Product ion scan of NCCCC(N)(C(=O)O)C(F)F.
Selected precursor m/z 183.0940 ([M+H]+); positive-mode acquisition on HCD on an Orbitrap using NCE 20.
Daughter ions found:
m/z (Th) | 120.062 | 165.083 | 166.067 | 183.094
int | 760 | 49 | 1000 | 69
ion | C5H8F2N+ | C6H11F2N2O+ | C6H10F2NO2+ | C6H13F2N2O2+
